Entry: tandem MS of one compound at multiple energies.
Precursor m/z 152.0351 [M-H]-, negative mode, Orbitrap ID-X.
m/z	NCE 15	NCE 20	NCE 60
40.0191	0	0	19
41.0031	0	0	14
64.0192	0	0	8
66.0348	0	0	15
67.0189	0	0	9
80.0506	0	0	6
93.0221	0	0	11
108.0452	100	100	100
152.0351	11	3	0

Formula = C7H7NO3
Smiles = c1(C(=O)O)cc(C)cc(=O)[nH]1
